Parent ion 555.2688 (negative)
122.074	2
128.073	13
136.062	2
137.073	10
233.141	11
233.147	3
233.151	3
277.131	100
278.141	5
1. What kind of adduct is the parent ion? [2M-H]-
2. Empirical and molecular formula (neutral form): C13H18N4O3
3. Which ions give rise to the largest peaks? 277.131 C13H17N4O3-; 233.141 C12H17N4O-; 128.073 C6H10NO2-
4. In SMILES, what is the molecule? O=C(O)C1CCCN(C(=O)Cn2cc(C3CC3)nn2)C1
5. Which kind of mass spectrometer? Bruker timsTOF Pro 2
6. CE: 20/40/60 eV combined
7. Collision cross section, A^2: 230.2
